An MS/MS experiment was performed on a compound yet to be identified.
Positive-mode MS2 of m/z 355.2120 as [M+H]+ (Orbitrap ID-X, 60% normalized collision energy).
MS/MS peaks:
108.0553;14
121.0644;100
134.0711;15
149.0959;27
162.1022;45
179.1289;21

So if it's [M+H]+, the molecule itself is 355.2120 - 1.0073 = 354.2047 Da.
Mass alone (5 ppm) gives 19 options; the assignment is C20H26N4O2, error -2.4 ppm, RDBE 10.
The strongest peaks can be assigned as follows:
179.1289 C9H15N4+, loss of C11H12O2
162.1022 C9H12N3+, loss of C11H15NO2
149.0959 C10H13O+, loss of C10H14N4O
134.0711 C7H8N3+, loss of C13H19NO2
121.0644 C8H9O+, loss of C12H18N4O
108.0553 C5H6N3+, loss of C15H21NO2
Fragment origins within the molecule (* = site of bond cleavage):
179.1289 *NC1CCCN(c2cccnn2)C1
162.1022 *C1CCCN(c2cccnn2)C1
149.0959 *C(CC)c1ccc(OC)cc1
121.0644 *C(*)c1ccc(OC)cc1
The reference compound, CCC(C(=O)NC1CCCN(c2cccnn2)C1)c1ccc(OC)cc1, has the formula C20H26N4O2.
